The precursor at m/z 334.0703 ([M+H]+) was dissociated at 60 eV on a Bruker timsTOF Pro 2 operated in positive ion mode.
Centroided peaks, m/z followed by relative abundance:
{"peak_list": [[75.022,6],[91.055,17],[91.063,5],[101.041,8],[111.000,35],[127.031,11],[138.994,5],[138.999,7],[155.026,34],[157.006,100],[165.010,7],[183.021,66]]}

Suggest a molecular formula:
C14H12ClN5O3
2D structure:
Cn1ncc2c(=O)n(Cc3cc4c(cc3Cl)OCCO4)nnc21
